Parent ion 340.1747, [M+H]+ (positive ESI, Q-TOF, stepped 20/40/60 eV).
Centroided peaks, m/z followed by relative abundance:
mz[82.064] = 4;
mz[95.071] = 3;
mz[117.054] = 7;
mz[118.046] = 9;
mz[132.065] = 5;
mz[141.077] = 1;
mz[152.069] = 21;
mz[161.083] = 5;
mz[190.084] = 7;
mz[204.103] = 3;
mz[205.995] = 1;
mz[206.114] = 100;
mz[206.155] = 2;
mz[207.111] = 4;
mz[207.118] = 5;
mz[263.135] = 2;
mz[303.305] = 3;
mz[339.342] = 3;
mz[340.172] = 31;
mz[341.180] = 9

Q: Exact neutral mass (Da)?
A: 339.1671
Q: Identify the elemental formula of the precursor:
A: C16H21F3N5+
Q: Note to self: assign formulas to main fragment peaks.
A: 206.114 C10H15F3N+; 152.069 C6H9F3N+; 118.046 C5H6F2N+
Q: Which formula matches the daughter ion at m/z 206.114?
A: C10H15F3N+
Q: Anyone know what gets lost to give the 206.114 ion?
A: C6H6N4
Q: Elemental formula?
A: C16H20F3N5
Q: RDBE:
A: 8
Q: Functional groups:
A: tertiary amine; aniline nitrogen; piperidine; pyrimidine; trifluoromethyl
Q: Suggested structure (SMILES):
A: FC(F)(F)C1CCN(C2CC(Nc3ncnc4[nH]ccc34)C2)CC1
Q: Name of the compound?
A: N-{3-[4-(trifluoromethyl)piperidin-1-yl]cyclobutyl}-7H-pyrrolo[2,3-d]pyrimidin-4-amine
